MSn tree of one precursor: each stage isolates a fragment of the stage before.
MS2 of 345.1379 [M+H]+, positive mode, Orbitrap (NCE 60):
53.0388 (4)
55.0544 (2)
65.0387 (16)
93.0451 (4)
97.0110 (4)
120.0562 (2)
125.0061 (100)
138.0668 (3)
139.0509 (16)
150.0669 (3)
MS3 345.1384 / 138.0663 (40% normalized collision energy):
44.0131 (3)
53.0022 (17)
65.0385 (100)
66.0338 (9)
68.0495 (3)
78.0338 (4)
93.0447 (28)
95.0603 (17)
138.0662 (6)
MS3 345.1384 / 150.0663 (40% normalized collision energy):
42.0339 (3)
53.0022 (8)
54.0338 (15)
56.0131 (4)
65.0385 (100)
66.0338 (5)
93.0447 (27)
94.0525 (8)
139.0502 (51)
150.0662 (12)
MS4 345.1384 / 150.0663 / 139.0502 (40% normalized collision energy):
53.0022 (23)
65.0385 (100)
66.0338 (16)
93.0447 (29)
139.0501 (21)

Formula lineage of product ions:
C17H21N4O2S+, minus C11H13NOS gives C6H8N3O+
C17H21N4O2S+, minus C10H13NOS gives C7H8N3O+
formula: C17H20N4O2S
smiles: Cc1ccc(C(=O)NC(C)C2CN(C(=O)c3ccc(C)s3)C2)nn1
